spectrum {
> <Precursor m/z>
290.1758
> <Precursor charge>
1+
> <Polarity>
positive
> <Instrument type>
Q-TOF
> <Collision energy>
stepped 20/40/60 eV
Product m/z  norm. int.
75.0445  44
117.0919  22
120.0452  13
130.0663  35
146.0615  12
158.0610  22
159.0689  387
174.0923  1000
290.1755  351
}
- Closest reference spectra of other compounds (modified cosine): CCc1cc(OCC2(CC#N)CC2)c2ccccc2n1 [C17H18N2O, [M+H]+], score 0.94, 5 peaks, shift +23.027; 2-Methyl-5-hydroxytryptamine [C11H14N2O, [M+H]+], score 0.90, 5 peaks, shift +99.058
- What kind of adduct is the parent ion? [M+H]+
- Formula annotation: C17H23NO3
- Fragment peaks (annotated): 174.0923 C11H12NO+, 159.0689 C10H9NO+, 130.0663 C9H8N+, 75.0445 C3H7O2+
- Which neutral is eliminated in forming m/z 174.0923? C6H12O2
- Compound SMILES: CCc1cc(OCC(O)COC(C)C)c2ccccc2n1
- Record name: 1-[(2-ethylquinolin-4-yl)oxy]-3-(propan-2-yloxy)propan-2-ol
